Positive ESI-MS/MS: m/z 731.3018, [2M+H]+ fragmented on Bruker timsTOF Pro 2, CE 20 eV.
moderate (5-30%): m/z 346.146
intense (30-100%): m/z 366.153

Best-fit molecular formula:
C17H18F3N5O
Identify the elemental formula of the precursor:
C34H37F6N10O2+
